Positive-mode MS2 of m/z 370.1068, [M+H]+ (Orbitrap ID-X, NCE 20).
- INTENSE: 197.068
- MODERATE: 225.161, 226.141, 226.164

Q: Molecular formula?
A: C15H19N3O6S
Q: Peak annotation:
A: 197.068 C9H11NO4+
Q: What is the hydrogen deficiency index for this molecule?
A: 8
